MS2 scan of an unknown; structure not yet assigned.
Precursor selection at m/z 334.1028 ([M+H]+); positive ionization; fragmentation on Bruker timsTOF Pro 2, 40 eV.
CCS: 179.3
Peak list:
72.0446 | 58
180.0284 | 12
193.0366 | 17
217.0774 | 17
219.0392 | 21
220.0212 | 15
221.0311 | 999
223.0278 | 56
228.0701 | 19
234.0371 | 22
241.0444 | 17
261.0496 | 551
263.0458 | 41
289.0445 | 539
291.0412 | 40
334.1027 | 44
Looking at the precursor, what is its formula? C16H17FN3O2S+
Major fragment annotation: 289.0445 C14H10FN2O2S+, 261.0496 C13H10FN2OS+, 221.0311 C11H8FNOS+
Identify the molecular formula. C16H16FN3O2S
Structure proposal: CN(C)C(=O)Cc1nc(-c2cc3c(cc2F)NC(=O)CC3)cs1
